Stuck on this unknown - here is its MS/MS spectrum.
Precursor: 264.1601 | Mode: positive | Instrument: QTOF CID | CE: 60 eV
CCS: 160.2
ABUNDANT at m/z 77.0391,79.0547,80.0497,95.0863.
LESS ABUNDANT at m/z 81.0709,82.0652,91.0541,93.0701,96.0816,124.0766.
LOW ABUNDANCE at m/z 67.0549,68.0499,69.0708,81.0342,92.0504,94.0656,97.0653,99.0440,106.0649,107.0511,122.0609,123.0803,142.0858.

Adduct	[M+H]+
Formula	C15H21NO3
Smiles	C(=O)(CC1=CCCCC1)N1C2CCC1C(C(=O)O)C2
